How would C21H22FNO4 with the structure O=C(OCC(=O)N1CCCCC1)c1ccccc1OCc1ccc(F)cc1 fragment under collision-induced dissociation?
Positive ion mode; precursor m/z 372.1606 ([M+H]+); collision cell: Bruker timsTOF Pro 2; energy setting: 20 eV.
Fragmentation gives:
109.045:100[C7H6F+] 229.067:90[C14H10FO2+] 144.102:24[C7H14NO2+] 372.161:2[C21H23FNO4+]
CCS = 181.1
